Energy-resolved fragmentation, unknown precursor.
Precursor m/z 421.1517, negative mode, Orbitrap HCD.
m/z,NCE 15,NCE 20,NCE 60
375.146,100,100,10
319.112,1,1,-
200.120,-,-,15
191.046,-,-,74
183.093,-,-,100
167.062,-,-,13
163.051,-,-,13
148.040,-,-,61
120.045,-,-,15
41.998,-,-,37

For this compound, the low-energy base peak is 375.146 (C21H19N4O3-) and the high-energy base peak is 183.093 (C12H11N2-).
ADDUCT	[M+HCOO]-
FORMULA	C21H20N4O3
SMILES	O=C1COc2ccc(C(=O)N3CCCCC3c3nc4ccccc4[nH]3)cc2N1
